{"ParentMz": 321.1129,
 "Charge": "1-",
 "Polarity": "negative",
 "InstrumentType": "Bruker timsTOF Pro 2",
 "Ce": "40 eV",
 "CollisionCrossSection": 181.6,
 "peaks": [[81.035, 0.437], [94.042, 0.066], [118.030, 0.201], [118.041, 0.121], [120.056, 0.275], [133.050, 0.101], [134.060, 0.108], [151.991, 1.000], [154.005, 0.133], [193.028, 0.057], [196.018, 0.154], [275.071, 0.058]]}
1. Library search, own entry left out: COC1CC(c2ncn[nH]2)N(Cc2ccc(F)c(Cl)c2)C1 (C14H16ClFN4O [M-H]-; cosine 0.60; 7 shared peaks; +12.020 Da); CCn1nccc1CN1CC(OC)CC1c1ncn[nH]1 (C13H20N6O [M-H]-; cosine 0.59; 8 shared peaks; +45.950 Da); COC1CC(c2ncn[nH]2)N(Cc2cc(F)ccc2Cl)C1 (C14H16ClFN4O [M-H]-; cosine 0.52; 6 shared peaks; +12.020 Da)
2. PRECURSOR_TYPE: [M-H]-
3. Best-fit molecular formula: C15H19ClN4O2
4. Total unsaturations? 8
5. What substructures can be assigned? methoxy; tertiary amine; benzene ring; pyrrolidine; aryl chloride
6. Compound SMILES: COc1ccc(CN2CC(OC)CC2c2ncn[nH]2)cc1Cl
7. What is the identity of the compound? 5-[(2S,4R)-1-[(3-chloro-4-methoxyphenyl)methyl]-4-methoxypyrrolidin-2-yl]-1H-1,2,4-triazole
